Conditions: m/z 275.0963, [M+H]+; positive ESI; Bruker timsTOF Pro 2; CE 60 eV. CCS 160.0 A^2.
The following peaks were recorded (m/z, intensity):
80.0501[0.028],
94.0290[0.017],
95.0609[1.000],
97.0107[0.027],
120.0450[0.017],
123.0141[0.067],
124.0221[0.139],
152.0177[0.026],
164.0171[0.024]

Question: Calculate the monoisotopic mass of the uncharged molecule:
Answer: 274.0888
Question: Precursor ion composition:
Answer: C13H15N4OS+
Question: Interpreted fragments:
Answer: 124.0221 C6H6NS+, 123.0141 C6H5NS+, 95.0609 C5H7N2+
Question: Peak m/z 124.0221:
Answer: C6H6NS+
Question: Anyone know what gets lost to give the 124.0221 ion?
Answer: C7H9N3O
Question: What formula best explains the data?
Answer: C13H14N4OS
Question: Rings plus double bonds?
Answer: 9
Question: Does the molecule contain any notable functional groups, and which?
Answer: secondary amine, furan, pyrazole, thiazole
Question: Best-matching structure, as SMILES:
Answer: Cn1cc(CNCc2cnc(-c3ccco3)s2)cn1
